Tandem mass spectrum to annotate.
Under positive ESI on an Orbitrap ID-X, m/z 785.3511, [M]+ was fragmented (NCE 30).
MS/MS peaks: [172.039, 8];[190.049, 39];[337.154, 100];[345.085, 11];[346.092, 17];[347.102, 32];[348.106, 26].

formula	C43H51N3O11
smiles	COC1C=COC2(C)Oc3c(C)c(O)c4c(O)c(c5c(nc6cc(C)ccn65)c4c3C2=O)NC(=O)C(C)=CC=CC(C)C(O)C(C)C(O)C(C)C(OC(C)=O)C1C
name	Rifaximin
